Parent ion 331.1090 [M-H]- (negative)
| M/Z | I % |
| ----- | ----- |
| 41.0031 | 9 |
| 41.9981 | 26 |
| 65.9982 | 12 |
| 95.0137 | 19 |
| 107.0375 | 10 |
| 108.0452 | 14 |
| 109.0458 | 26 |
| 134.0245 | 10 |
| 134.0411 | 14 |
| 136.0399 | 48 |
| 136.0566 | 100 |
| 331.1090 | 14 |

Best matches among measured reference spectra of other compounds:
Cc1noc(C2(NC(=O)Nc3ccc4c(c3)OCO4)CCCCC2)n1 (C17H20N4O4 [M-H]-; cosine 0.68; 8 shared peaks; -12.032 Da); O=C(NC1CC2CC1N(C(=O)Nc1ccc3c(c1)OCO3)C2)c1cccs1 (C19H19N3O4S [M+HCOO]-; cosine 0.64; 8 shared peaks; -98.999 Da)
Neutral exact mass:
332.1172
Formula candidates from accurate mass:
C9H21FN4O6S (-0.9 ppm), C18H18F2N2S (+1.2 ppm), C15H19F3N2OS (-2.2 ppm), C17H17FN2O4 (-2.9 ppm), C9H19ClF2N6O3 (-3.8 ppm); 38 CHNOPSFCl formulas within 5 ppm
Elemental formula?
C17H17FN2O4
Assign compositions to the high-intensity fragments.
136.0566 C8H7FN-; 136.0399 C7H6NO2-; 109.0458 C7H6F-
Which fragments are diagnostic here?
41.9981 = cyanate
Can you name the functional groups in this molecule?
methoxy; urea; benzene ring; aryl fluoride
SMILES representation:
COC(CNC(=O)Nc1ccc2c(c1)OCO2)c1cccc(F)c1
Instrument:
Orbitrap ID-X, MSn scans merged into one pseudo-MS2
Energy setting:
merged NCE 15/20/30/40/60
